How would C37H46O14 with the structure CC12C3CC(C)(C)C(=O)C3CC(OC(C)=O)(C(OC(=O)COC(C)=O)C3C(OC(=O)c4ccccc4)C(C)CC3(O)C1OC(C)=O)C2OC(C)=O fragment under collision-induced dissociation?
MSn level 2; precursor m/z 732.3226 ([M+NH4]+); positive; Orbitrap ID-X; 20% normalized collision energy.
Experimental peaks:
101.0233 6 C4H5O3+
105.0329 11 C7H5O+
151.0754 9 C9H11O2+
249.1636 8
267.1743 35
277.1586 22
285.1863 6
295.1694 100
313.1802 41
327.1976 6
337.1796 13
355.1904 46
655.2742 15 C35H43O12+
